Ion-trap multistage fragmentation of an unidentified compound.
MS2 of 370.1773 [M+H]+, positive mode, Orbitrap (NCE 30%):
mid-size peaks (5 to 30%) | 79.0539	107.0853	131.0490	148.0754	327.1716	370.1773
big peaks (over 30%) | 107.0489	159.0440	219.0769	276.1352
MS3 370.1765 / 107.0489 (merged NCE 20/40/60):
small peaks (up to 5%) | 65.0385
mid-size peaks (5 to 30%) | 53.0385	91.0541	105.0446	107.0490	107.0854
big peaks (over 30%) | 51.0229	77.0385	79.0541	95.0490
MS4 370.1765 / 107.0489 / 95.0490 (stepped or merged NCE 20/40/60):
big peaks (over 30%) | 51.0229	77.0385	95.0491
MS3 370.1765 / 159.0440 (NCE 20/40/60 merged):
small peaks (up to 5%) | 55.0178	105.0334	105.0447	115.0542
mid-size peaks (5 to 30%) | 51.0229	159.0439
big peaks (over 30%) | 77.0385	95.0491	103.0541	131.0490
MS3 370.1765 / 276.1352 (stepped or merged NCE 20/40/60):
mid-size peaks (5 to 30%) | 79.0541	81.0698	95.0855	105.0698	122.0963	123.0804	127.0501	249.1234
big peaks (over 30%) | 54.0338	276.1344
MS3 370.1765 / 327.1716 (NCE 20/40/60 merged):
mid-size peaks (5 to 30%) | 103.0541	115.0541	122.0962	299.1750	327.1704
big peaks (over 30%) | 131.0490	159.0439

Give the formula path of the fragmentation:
C20H24N3O4+, minus C13H17N3O3 gives C7H7O+, minus C gives C6H7O+
C20H24N3O4+, minus C10H17N3O2 gives C10H7O2+
C20H24N3O4+, minus C6H6O gives C14H18N3O3+
C20H24N3O4+, minus CHNO gives C19H23N2O3+
Question: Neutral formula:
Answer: C20H23N3O4
Question: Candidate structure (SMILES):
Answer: N1C(=O)N(CCCC2(C#N)CCOCC2)C(=O)C12CCOc1ccccc12
